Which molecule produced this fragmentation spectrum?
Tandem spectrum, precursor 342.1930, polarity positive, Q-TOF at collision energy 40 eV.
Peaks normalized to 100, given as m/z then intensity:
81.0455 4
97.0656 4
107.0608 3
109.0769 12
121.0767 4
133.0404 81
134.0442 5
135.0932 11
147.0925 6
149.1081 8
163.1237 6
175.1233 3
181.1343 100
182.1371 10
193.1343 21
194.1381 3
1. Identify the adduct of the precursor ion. [M+H]+
2. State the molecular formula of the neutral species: C18H23N5O2
3. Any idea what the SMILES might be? CCn1nccc1C1OCCCC1CNC(=O)c1cc(C#N)[nH]c1C
